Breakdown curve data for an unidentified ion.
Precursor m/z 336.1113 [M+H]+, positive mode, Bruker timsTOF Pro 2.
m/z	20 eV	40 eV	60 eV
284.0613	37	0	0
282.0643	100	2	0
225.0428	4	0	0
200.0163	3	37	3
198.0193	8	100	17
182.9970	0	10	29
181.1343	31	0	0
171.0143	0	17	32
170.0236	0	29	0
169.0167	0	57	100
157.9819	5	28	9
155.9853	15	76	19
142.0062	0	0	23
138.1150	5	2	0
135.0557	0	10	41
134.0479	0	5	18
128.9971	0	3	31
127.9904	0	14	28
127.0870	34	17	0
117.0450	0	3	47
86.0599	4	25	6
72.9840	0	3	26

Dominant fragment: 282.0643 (C12H13ClN3O3+) at low energy, 169.0167 (C7H6ClN2O+) at high energy.
fragments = 282.0643 C12H13ClN3O3+; 182.9970 C7H4ClN2O2+; 169.0167 C7H6ClN2O+; 155.9853 C6H3ClNO2+; 142.0062 C6H5ClNO+; 135.0557 C7H7N2O+; 127.9904 C5H3ClNO+; 127.0870 C6H11N2O+
formula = C16H18ClN3O3
smiles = Cc1noc(C)c1N(C)C(=O)c1cnc(OCC2CC2)c(Cl)c1
